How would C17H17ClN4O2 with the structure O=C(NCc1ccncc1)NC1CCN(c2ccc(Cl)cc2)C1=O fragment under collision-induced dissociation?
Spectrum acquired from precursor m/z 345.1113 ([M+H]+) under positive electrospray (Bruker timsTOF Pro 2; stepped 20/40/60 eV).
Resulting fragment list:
- HIGH [30-100%]: 135.0557 [C7H7N2O+] 140.0266 [C7H7ClN+] 211.0638 [C10H12ClN2O+]
- MID [5-30%]: 80.0499 [C5H6N+] 92.0497 [C6H6N+] 93.0576 [C6H7N+] 107.0607 [C6H7N2+] 138.0108 [C7H5ClN+] 194.0370 [C10H9ClNO+] 345.1115 [C17H18ClN4O2+]
- LOW [0-5%]: 105.0575 [C7H7N+] 109.0762 [C6H9N2+] 110.9998 [C6H4Cl+] 130.0653 [C9H8N+] 131.0726 [C9H9N+] 193.0530 [C10H10ClN2+] 237.0430 [C11H10ClN2O2+]
CCS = 178.3
